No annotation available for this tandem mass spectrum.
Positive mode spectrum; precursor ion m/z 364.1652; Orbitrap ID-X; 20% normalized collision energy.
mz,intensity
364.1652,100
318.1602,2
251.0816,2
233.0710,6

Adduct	[M+H]+
Precursor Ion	C21H22N3O3+
Formula	C21H21N3O3
Rdbe	13
Groups	carboxylic acid, amide, benzene ring, pyridine
Name	(S)-4-methyl-2-(2-(pyridin-2-yl)quinoline-4-carboxamido)pentanoic acid
Smiles	CC(C)CC(NC(=O)c1cc(-c2ccccn2)nc2ccccc12)C(=O)O
